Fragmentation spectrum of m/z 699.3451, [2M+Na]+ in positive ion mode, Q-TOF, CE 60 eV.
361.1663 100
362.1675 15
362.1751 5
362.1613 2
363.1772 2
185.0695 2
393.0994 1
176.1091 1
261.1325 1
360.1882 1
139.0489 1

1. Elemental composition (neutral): C16H26N4O2S
2. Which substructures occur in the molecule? amide; piperidine
3. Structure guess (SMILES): CC(C)c1nnc(N2CCC(NC(=O)C3CCOCC3)CC2)s1
